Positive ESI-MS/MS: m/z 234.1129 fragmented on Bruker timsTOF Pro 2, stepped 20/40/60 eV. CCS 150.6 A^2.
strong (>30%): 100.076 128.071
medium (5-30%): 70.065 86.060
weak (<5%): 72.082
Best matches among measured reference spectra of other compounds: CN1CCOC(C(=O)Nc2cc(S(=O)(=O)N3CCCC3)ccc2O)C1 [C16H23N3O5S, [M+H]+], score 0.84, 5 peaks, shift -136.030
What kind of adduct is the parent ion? [M+H-NH3]+
Neutral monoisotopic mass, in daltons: 250.1317
Which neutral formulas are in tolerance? C13H18N2O3 (+1.7 ppm), C12H23ClO3 (-5.6 ppm), C11H15FN6 (-8.2 ppm); 10 CHNOPSFCl formulas within 10 ppm
Molecular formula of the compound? C13H18N2O3
Formula, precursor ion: C13H16NO3+
MS2 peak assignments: 128.071 C6H10NO2+; 100.076 C5H10NO+; 86.060 C4H8NO+
Which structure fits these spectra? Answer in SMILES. NCc1ccc(OCC(=O)N2CCOCC2)cc1
Give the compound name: 2-[4-(aminomethyl)phenoxy]-1-(morpholin-4-yl)ethan-1-one
